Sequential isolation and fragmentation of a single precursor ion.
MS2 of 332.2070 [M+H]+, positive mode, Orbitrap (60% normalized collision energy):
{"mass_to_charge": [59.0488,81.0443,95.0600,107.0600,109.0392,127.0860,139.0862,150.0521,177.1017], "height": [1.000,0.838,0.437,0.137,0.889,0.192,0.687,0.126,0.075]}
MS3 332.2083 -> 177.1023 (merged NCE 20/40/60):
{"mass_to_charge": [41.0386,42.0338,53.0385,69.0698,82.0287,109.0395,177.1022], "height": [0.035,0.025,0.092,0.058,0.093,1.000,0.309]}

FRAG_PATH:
C17H26N5O2+ -(C7H13N3O)-> C10H13N2O+
Question: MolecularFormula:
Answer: C17H25N5O2
Question: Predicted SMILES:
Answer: COCCn1cc(CNC(=O)c2cnn(C3CCCC3)c2C)cn1
